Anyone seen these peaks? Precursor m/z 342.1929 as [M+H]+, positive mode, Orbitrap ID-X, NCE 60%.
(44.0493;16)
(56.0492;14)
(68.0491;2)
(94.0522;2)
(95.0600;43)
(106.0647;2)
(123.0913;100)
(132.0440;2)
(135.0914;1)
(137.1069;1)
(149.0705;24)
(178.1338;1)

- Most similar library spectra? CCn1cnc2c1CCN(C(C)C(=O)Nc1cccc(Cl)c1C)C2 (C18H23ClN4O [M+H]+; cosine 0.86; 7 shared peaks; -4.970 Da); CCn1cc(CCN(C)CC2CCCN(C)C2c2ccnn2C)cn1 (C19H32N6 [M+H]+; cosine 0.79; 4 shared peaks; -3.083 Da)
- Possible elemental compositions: C18H23N5O2 (+1.3 ppm), C14H28FNO7 (+1.9 ppm), C15H27ClF3N3 (+3.1 ppm), C13H24ClN9 (+3.8 ppm), C17H28ClN3O2 (-4.0 ppm); 15 CHNOPSFCl formulas within 5 ppm
- What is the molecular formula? C18H23N5O2
- Note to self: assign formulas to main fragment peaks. 149.0705 C8H9N2O+, 123.0913 C7H11N2+, 95.0600 C5H7N2+, 56.0492 C3H6N+, 44.0493 C2H6N+
- Canonical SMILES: CCn1cnc2c1CCN(C(C)C(=O)Nc1ccc(C(N)=O)cc1)C2
